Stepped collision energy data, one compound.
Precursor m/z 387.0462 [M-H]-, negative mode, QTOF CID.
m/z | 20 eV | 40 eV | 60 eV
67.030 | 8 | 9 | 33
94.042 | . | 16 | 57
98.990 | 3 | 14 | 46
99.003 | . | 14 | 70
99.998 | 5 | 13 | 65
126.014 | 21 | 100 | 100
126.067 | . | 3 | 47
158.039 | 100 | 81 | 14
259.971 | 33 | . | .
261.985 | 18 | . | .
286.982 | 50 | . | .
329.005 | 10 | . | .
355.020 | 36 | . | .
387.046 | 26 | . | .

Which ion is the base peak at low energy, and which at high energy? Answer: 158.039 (C5H8N3OS-) and 126.014 (C4H4N3S-), respectively.
Assign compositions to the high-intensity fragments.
355.020 C14H13Cl2N4OS-; 259.971 C10H8Cl2NOS-; 158.039 C5H8N3OS-; 126.067 C5H8N3O-; 126.014 C4H4N3S-; 99.998 C2H2N3S-; 99.003 C3H3N2S-; 98.990 C4H3OS-
Neutral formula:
C15H18Cl2N4O2S
Identify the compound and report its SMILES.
COCCn1cnnc1SCC(=O)NC(C)c1ccc(Cl)cc1Cl
State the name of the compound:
N-[1-(2,4-dichlorophenyl)ethyl]-2-{[4-(2-methoxyethyl)-4H-1,2,4-triazol-3-yl]sulfanyl}acetamide
